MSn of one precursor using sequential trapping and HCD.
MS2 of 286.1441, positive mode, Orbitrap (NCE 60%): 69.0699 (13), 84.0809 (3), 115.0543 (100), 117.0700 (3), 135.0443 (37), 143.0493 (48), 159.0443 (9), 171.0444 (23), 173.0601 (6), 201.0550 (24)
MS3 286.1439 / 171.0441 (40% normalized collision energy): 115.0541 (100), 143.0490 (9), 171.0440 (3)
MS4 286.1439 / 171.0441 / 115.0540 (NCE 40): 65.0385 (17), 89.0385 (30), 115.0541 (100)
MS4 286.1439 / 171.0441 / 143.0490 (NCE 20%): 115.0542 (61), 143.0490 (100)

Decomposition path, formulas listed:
C17H20NO3+, minus C6H13NO gives C11H7O2+, minus C2O2 gives C9H7+
C17H20NO3+, minus C6H13NO gives C11H7O2+, minus CO gives C10H7O+
Which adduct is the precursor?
[M+H]+
Formula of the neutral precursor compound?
C17H19NO3
Molecule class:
Alkaloids and derivatives
Anyone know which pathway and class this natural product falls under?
Alkaloids > Lysine alkaloids
Name:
piperine
Enter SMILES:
O=C(C=CC=Cc1ccc2c(c1)OCO2)N1CCCCC1
Organisms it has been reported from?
Piper nigrum, Piper longum and 15 more
